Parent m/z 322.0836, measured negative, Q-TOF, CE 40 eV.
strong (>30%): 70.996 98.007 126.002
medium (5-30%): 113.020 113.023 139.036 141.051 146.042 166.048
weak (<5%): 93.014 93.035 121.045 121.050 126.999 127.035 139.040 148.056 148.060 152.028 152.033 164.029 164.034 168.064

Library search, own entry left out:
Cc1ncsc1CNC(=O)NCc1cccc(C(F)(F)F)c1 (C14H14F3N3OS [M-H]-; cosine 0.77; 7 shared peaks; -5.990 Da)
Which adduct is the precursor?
[M-H]-
Possible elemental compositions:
C15H15F2N3OS (+1.5 ppm), C18H14FN3S (+5.0 ppm), C15H10FN7O (-6.8 ppm), C9H20ClF2N3O3S (+8.3 ppm); 65 CHNOPSFCl formulas within 10 ppm
Give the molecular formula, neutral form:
C15H15F2N3OS
Peak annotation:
168.064 C9H8F2N-; 166.048 C9H6F2N-; 152.033 C8H4F2N-; 146.042 C9H5FN-; 139.036 C8H5F2-; 126.002 C5H4NOS-; 98.007 C4H4NS-
rdbe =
9
Can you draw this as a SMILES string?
N1(C(=O)NCc2scnc2C)CCc2c(F)cc(F)cc2C1
